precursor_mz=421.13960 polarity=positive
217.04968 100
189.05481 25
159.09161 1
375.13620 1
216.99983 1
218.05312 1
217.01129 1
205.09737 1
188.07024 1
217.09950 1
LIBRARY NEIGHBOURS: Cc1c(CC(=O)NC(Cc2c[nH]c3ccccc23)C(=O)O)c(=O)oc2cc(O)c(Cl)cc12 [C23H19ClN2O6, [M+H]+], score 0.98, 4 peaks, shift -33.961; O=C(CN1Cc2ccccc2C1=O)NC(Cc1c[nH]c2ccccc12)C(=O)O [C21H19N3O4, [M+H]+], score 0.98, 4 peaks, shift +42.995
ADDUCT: [M+H]+
FORMULA: C23H20N2O6
RDBE: 15
CLASS: Organic acids and derivatives > Carboxylic acids and derivatives
NAME: EiM07-20340
SMILES: Cc1c(CC(=O)NC(Cc2c[nH]c3ccccc23)C(=O)O)c(=O)oc2cc(O)ccc12
INSTRUMENT: Orbitrap ID-X
COLLISION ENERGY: NCE 20
